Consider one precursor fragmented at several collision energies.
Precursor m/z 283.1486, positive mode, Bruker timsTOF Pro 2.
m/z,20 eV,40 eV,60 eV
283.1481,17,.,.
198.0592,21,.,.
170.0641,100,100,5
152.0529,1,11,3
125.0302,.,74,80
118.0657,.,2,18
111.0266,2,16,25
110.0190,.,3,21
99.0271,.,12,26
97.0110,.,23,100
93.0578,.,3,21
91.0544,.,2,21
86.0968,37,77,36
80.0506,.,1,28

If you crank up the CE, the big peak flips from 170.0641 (C8H12NOS+) to 97.0110 (C5H5S+).
Adduct	[M+H]+
Fragments	198.0592 C9H12NO2S+, 170.0641 C8H12NOS+, 152.0529 C8H10NS+, 125.0302 C6H7NS+, 118.0657 C8H8N+, 111.0266 C6H7S+, 110.0190 C6H6S+, 99.0271 C5H7S+
Formula	C14H22N2O2S
Smiles	CC(C)CC(N)C(=O)N1CCOC(c2cccs2)C1
